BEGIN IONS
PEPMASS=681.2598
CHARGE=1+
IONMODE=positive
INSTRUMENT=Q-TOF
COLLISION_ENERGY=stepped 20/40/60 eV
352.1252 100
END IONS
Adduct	[2M+Na]+
Formula	C15H18F3N3O2
